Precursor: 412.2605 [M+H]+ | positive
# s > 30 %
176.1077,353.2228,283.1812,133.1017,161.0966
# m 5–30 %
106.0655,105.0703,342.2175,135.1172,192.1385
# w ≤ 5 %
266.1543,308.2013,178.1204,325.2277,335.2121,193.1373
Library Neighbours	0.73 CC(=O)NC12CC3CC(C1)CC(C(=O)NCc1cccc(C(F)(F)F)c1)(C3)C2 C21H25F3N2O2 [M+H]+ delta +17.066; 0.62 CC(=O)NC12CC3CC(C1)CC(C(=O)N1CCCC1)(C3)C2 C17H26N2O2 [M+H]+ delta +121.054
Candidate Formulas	C14H34FN9O2S (-1.9 ppm), C24H33N3O3 (+2.5 ppm), C19H31F2N7O (-6.3 ppm); 50 CHNOPSFCl formulas within 10 ppm
Formula	C24H33N3O3
Fragments	353.2228 C22H29N2O2+, 283.1812 C18H23N2O+, 176.1077 C11H14NO+, 161.0966 C11H13O+, 133.1017 C10H13+
Smiles	CC(=O)NC12CC3CC(C1)CC(C(=O)NCc1cccc(NC(=O)C(C)C)c1)(C3)C2
Instrument	Bruker timsTOF Pro 2
Collision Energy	40 eV
Ccs	199.1
